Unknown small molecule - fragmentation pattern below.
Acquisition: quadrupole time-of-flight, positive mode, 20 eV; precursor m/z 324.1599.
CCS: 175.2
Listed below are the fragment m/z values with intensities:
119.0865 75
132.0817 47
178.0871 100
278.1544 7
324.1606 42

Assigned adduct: [M+H]+. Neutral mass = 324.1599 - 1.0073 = 323.1526 Da.
Accurate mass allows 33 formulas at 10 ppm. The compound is C20H21NO3 (+1.5 ppm, 11 rings plus double bonds).
Fragment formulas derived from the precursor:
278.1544 C19H20NO+, loss of formic acid (or H2O + CO) (CH2O2)
178.0871 C10H12NO2+, loss of C10H10O
132.0817 C9H10N+, loss of C11H12O3
119.0865 C9H11+, loss of C11H11NO3
Substructures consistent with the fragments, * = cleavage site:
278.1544 *C1CCN(C(=O)Cc2cc(C)ccc2C)c2ccccc21
178.0871 *N1CCC(C(=O)O)c2ccccc21
132.0817 *C1CCN(*)c2ccccc21
119.0865 *Cc1cc(C)ccc1C
ID: Cc1ccc(C)c(CC(=O)N2CCC(C(=O)O)c3ccccc32)c1  FORMULA: C20H21NO3
